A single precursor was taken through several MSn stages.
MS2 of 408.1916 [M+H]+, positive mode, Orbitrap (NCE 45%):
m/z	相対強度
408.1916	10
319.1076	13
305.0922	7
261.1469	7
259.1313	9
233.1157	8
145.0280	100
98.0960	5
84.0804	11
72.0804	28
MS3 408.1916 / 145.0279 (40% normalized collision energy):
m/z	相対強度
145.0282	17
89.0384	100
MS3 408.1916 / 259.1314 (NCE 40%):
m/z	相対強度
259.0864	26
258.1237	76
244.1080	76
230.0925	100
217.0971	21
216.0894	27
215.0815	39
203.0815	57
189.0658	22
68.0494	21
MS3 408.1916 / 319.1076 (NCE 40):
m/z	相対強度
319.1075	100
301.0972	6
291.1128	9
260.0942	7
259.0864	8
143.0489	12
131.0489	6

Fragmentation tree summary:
C23H26N3O4+, minus C14H21N3O2 gives C9H5O2+
C23H26N3O4+, minus C9H9O2 gives C14H17N3O2+
C23H26N3O4+, minus C4H11NO gives C19H15N2O3+
Neutral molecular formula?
C23H25N3O4
Compound:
methyl 3-[(1-benzofuran-2-ylcarbonyl)amino]-4-(4-ethylpiperazin-1-yl)benzoate
Compound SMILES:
CCN1CCN(c2ccc(C(=O)OC)cc2NC(=O)c2cc3ccccc3o2)CC1
